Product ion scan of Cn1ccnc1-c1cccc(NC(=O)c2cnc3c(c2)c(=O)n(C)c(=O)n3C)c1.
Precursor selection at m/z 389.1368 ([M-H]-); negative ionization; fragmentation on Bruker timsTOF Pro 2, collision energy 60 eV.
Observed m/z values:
{"data": [[76.019,100],[133.040,55],[149.019,2],[164.045,17],[175.038,4],[175.044,4],[184.050,3,"C10H6N3O-"],[190.062,53,"C9H8N3O2-"]]}
Ion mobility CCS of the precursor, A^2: 209.0
